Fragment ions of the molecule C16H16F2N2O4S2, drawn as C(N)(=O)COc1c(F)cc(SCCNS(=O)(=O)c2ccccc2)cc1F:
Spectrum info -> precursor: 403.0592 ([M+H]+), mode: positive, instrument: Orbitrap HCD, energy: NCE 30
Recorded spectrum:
58.028:43,
218.008:100,
246.040:6,
344.063:8,
345.072:3
